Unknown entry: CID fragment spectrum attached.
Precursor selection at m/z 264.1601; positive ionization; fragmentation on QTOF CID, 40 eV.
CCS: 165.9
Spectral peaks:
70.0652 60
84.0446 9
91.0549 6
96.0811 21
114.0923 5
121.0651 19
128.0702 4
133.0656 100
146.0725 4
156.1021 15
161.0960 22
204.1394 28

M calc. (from [M+H]+): 264.1601 - 1.0073 = 263.1528 Da
8 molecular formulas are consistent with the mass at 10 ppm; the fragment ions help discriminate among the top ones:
C8H21N7OS 0.0 ppm, 82%
C15H21NO3 +2.6 ppm, 100%
C8H18FN7O2 +8.4 ppm, 91%
Assigned: C15H21NO3; ppm error +2.6; rings + double bonds 6.
Which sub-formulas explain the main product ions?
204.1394 C13H18NO+, loss of acetic acid (C2H4O2)
161.0960 C11H13O+, loss of C4H9NO2
133.0656 C9H9O+, loss of C6H13NO2
96.0811 C6H10N+, loss of C9H12O3
70.0652 C4H8N+, loss of C11H14O3
Substructures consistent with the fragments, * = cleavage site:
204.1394 *CN1CCC(c2ccc(OC)cc2)CC1
96.0811 *CN1CCC(*)CC1
Solution: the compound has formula C15H21NO3 and SMILES COc1ccc(C2CCN(CCC(=O)O)CC2)cc1.
